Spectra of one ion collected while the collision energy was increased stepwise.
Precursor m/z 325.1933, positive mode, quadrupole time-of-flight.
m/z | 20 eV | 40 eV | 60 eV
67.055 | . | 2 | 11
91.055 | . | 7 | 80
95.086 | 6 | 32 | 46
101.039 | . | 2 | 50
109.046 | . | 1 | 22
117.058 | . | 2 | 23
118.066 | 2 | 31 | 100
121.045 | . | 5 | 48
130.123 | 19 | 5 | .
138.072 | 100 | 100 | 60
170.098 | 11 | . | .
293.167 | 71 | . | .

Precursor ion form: [M+H]+
Predicted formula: C17H25FN2O3
Structural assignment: COC(CNC(=O)NC1CCCCC1CO)c1ccc(F)cc1
